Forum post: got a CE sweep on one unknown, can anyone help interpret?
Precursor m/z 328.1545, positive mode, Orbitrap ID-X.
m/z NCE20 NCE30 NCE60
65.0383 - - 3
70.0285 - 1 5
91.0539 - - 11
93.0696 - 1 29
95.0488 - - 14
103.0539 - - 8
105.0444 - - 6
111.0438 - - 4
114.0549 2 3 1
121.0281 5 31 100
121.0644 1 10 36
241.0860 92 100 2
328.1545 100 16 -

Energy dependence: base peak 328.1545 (C19H22NO4+) at low CE -> 121.0281 (C7H5O2+) at high CE.
Q: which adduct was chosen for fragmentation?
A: [M+H]+
Q: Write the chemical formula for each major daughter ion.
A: 241.0860 C15H13O3+, 121.0644 C8H9O+, 121.0281 C7H5O2+, 95.0488 C6H7O+, 93.0696 C7H9+, 91.0539 C7H7+
Q: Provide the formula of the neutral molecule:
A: C19H21NO4
Q: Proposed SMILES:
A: O=C(c1ccc(OCCOc2ccccc2)cc1)N1CCOCC1
